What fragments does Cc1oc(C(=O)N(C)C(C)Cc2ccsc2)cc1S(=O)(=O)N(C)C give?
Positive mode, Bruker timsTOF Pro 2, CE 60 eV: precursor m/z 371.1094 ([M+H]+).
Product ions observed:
intense, >30% | 97.0112
moderate, 5-30% | 91.0549, 125.0426, 172.9910
faint, <5% | 81.0710, 82.0662, 123.0083, 125.0241, 154.0505, 216.0333
Ion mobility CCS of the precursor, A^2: 181.4
